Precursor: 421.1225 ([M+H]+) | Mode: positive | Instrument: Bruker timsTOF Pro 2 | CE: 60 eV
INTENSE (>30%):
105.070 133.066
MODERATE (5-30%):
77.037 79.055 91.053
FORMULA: C20H21FN2O5S
GROUPS: amide; sulfonamide; benzene ring; morpholine; aryl fluoride
SMILES: O=C(NC1CCOc2ccccc21)c1ccc(F)c(S(=O)(=O)N2CCOCC2)c1
